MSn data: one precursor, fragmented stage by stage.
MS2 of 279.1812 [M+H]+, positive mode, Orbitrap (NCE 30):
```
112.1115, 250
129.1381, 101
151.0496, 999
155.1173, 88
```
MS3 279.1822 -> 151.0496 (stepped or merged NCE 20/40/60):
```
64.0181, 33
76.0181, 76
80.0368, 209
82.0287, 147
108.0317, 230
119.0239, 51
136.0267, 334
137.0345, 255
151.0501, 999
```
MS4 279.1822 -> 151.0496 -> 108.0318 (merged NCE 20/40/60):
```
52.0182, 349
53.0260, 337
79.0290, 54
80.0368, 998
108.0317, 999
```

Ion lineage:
C14H23N4O2+ -(C7H16N2)-> C7H7N2O2+ -(C2H3O)-> C5H4N2O+
formula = C14H22N4O2
smiles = COc1ccc(NC(=O)NCC2CCN(C)CC2)cn1
